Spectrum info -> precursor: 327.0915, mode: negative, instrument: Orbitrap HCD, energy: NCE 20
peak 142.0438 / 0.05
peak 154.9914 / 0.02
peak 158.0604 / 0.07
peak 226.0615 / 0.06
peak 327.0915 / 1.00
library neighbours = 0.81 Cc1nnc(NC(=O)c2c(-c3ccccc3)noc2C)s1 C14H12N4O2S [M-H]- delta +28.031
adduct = [M-H]-
candidate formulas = C16H16N4O2S (-1.9 ppm), C10H15F3N4O5 (-2.1 ppm), C10H18ClF5N2O2 (+3.3 ppm), C16H13FN4O3 (+4.9 ppm); 34 CHNOPSFCl formulas within 5 ppm
formula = C16H16N4O2S
precursor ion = C16H15N4O2S-
fragments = 158.0604 C10H8NO-; 142.0438 C5H8N3S-
smiles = n1oc(C)c(C(=O)Nc2nnc(C(C)C)s2)c1-c1ccccc1
